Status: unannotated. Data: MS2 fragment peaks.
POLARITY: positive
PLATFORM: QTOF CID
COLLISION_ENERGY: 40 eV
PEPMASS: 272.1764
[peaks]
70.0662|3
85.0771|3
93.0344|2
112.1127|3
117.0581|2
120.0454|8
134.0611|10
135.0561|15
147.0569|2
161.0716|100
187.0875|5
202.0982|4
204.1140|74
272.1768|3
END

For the [M+H]+ case the neutral comes to 272.1764 - 1.0073 = 271.1691 Da.
The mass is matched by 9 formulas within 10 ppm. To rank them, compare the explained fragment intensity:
C16H21N3O +2.4 ppm, 100%
C11H21F4N3 +7.2 ppm, 40%
C9H18FN9 +8.1 ppm, 38%
C8H23ClFN7 +1.4 ppm, 19%
No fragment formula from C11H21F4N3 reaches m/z 161.0716, yet C16H21N3O explains it as C9H9N2O+.
With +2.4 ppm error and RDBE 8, C16H21N3O fits the fragments better than the alternatives.
Taking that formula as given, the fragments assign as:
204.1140 C11H14N3O+, loss of C5H8
187.0875 C11H11N2O+, loss of C5H11N
161.0716 C9H9N2O+, loss of C7H13N
135.0561 C7H7N2O+, loss of C9H15N
120.0454 C7H6NO+, loss of C9H16N2
For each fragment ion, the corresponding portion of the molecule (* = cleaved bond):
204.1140 *N1CCN(c2nc3ccccc3o2)CC1
187.0875 *CCN(CC*)c1nc2ccccc2o1
135.0561 *N(*)c1nc2ccccc2o1
120.0454 *c1nc2ccccc2o1
Output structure C1CCCC1N1CCN(c2nc3ccccc3o2)CC1, formula C16H21N3O.
